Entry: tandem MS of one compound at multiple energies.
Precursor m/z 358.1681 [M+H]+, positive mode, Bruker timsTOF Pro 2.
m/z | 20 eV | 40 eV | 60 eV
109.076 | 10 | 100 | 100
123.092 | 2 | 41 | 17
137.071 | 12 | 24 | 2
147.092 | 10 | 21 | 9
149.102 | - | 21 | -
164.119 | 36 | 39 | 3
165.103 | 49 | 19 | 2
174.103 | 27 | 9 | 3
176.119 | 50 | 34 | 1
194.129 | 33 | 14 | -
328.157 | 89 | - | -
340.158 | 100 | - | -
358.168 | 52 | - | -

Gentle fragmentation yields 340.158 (C18H19FN5O+) as the main ion, while stronger fragmentation makes 109.076 (C6H9N2+) the main ion.
Candidate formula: C18H20FN5O2. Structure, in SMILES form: Cc1nn(C)cc1C1OCCC1NCc1nc(-c2ccccc2F)no1. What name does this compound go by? (2R,3S)-2-(1,3-dimethyl-1H-pyrazol-4-yl)-N-{[3-(2-fluorophenyl)-1,2,4-oxadiazol-5-yl]methyl}oxolan-3-amine.
